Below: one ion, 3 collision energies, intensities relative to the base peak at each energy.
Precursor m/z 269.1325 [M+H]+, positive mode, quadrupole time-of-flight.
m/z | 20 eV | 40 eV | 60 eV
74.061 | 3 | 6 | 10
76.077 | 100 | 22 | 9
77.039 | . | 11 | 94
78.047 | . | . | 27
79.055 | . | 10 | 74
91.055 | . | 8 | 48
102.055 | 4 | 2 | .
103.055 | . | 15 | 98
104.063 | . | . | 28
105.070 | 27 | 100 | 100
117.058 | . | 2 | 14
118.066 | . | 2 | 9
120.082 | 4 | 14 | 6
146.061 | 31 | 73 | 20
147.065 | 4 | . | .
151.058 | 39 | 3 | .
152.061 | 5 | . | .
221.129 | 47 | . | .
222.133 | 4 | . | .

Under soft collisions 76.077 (C3H10NO+) leads; under hard collisions 105.070 (C8H9+) leads.
1. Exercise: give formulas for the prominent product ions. 221.129 C12H17N2O2+; 151.058 C9H11S+; 146.061 C9H8NO+; 120.082 C8H10N+; 117.058 C8H7N+; 105.070 C8H9+; 104.063 C8H8+; 103.055 C8H7+
2. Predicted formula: C13H20N2O2S
3. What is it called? 3-(2-hydroxyethyl)-3-methyl-1-({3-[(methylsulfanyl)methyl]phenyl}methyl)urea
4. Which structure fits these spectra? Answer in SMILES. CSCc1cccc(CNC(=O)N(C)CCO)c1
